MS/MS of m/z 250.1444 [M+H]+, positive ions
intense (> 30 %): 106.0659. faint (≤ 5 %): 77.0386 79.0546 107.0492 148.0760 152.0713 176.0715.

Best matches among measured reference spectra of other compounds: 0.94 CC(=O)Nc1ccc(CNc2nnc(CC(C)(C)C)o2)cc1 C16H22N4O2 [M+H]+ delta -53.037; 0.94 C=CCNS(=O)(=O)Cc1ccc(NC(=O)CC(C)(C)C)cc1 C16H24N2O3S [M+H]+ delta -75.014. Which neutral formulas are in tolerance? C7H19N7OS (-0.2 ppm), C14H19NO3 (+2.5 ppm), C9H20ClN5O (+6.0 ppm), C12H16FN5 (-7.4 ppm), C7H16FN7O2 (+8.7 ppm); 8 CHNOPSFCl formulas within 10 ppm. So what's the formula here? C14H19NO3. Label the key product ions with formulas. 106.0659 C7H8N+. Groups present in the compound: carboxylic acid, amide, benzene ring. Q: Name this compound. 2-[4-(3,3-dimethylbutanamido)phenyl]acetic acid. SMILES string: CC(C)(C)CC(=O)Nc1ccc(CC(=O)O)cc1. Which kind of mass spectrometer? Bruker timsTOF Pro 2. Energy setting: 40 eV. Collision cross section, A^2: 163.6.
